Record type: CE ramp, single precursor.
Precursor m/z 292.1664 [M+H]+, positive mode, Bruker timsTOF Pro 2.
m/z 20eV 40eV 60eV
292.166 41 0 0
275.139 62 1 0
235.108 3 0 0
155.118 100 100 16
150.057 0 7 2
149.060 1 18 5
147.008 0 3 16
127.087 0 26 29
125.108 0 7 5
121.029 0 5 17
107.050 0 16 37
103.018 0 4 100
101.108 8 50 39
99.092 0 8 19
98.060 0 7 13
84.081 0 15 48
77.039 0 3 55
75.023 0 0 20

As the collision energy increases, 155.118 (C8H15N2O+) gives way to 103.018 (C7H3O+) as the dominant ion.
{"fragments": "275.139 C15H19N2O3+; 155.118 C8H15N2O+; 149.060 C9H9O2+; 127.087 C6H11N2O+; 121.029 C7H5O2+; 107.050 C7H7O+; 103.018 C7H3O+; 101.108 C5H13N2+", "formula": "C15H21N3O3", "smiles": "CC1CN(C(=O)CCOc2ccc(C(N)=O)cc2)CCN1"}
